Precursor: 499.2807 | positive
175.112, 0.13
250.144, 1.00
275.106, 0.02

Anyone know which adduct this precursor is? [2M+H]+. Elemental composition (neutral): C14H19NO3. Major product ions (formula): 250.144 C14H20NO3+, 175.112 C12H15O+. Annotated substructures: amide, alcohol, methoxy, benzene ring. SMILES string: COc1ccc2c(c1)CCCC2CNC(=O)CO. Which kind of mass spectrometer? Bruker timsTOF Pro 2. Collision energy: 20 eV. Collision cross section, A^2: 211.4.
